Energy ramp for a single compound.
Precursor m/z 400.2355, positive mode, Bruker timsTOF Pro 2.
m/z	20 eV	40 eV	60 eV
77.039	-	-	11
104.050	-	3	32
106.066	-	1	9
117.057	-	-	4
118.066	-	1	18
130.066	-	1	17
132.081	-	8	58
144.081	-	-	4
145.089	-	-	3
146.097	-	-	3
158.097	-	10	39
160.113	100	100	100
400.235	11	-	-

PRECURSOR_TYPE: [M+H]+. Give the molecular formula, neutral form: C21H29N5O3. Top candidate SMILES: CCOC(=O)c1cnn(C)c1NC(=O)CN(C)C1CCCN(c2ccccc2)C1.
